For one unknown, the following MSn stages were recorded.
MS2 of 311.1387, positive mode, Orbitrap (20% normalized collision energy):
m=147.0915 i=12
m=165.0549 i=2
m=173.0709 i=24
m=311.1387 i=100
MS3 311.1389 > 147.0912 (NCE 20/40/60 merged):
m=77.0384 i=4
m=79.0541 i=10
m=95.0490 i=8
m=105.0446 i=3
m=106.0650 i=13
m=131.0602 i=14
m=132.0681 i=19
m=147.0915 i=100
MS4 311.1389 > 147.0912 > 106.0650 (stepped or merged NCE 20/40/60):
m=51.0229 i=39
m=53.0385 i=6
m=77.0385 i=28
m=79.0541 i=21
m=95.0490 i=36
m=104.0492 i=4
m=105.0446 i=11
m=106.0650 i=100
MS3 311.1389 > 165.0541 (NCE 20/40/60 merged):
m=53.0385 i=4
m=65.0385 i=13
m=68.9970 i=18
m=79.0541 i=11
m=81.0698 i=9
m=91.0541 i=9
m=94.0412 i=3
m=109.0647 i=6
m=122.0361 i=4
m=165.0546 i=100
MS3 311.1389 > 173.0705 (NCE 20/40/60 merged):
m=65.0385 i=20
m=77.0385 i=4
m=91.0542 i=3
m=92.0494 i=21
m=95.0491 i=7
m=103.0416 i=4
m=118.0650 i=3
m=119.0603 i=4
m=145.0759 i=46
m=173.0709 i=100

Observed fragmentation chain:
C18H19N2O3+ -(C9H8O3)-> C9H11N2+ -(C2H3N)-> C7H8N+
C18H19N2O3+ -(C9H10N2)-> C9H9O3+
C18H19N2O3+ -(C8H10O2)-> C10H9N2O+
Which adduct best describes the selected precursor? [M+H]+
Predicted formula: C18H18N2O3
Write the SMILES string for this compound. CCc1cc(C(=O)Cc2nc3ccccc3n2C)c(O)cc1O
